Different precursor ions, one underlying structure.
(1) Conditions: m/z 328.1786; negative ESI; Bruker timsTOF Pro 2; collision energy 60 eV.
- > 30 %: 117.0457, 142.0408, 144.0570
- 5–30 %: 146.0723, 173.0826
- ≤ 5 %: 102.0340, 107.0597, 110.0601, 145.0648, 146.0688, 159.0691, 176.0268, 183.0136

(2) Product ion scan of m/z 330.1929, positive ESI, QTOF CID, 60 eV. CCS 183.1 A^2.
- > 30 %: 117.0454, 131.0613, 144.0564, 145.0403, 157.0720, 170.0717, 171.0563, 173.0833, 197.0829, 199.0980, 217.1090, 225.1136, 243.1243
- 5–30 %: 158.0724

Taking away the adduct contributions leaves 329.1859 from 328.1786 as [M-H]-; 329.1856 from 330.1929 as [M+H]+.
Proposed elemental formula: C17H23N5O2. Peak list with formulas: from the [M-H]- precursor, 173.0826 C9H9N4-; 146.0723 C8H8N3-; 144.0570 C8H6N3-; 142.0408 C8H4N3-; 107.0597 C6H7N2-. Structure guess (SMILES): CNC(=O)C1CCN(c2nc(NCCO)c3ccccc3n2)CC1. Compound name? 1-{4-[(2-hydroxyethyl)amino]quinazolin-2-yl}-N-methylpiperidine-4-carboxamide.
